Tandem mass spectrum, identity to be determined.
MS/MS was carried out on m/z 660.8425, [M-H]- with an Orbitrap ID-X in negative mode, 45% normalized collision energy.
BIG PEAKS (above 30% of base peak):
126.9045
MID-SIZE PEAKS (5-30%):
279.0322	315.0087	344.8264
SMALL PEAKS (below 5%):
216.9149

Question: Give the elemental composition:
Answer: C22H14Cl2I2N2O2
Question: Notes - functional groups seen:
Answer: amide, phenol, nitrile, benzene ring, aryl chloride
Question: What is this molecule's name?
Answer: Closantel
Question: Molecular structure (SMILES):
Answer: Cc1cc(C(C#N)c2ccc(Cl)cc2)c(Cl)cc1NC(=O)c1cc(I)cc(I)c1O
